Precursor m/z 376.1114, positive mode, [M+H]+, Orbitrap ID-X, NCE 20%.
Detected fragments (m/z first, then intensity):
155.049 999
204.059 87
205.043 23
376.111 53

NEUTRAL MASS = 375.1041
FORMULA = C21H17N3O2S
FRAGMENTS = 204.059 C10H10N3S+, 155.049 C11H7O+
SMILES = O=C(NCCNC(=O)c1cccc2ccccc12)c1nc2ccccc2s1
